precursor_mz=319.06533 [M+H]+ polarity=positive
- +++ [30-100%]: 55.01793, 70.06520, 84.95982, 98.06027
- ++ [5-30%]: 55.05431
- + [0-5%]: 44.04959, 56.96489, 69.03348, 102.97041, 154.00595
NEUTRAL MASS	318.0583
FORMULA	C13H13ClF2N2O3
RDBE	7
SMILES	O=C1CCCC(C(=O)Nc2ccc(Cl)cc2OC(F)F)N1
INSTRUMENT	Orbitrap ID-X
COLLISION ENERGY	NCE 60
